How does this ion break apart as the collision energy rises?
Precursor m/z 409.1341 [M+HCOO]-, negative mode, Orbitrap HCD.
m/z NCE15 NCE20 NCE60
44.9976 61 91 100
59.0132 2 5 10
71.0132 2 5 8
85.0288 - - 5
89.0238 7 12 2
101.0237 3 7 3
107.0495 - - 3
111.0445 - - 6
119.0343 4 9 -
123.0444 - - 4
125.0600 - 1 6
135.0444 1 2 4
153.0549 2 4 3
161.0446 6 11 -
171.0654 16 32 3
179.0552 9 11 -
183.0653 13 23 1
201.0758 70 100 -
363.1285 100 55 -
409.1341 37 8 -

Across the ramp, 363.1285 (C15H23O10-) is the base peak at the low end and 44.9976 (CHO2-) at the high end.
Provide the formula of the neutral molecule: C15H24O10. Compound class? Organic oxygen compounds > Organooxygen compounds. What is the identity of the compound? Dihydrocatalpol. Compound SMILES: OCC1OC(OC2OCCC3C(O)C4OC4(CO)C23)C(O)C(O)C1O.
